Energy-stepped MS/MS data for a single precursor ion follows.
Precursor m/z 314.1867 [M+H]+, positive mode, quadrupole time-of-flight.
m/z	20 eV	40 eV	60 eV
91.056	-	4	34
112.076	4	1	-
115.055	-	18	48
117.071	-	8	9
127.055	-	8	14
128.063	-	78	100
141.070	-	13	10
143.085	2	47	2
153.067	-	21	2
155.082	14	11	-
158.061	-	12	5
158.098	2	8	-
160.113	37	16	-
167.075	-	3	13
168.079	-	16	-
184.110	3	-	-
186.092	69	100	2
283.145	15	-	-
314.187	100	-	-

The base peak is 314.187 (C18H24N3O2+) when the collision energy is low and 128.063 (C10H8+) when it is high.
- What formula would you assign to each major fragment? 283.145 C17H19N2O2+; 186.092 C12H12NO+; 167.075 C12H9N+; 160.113 C11H14N+; 158.061 C10H8NO+; 155.082 C7H11N2O2+; 153.067 C7H9N2O2+; 143.085 C11H11+
- Chemical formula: C18H23N3O2
- Structure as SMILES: CN1CC(NC(=O)N2CCC=C(c3ccccc3)C2)CCC1=O
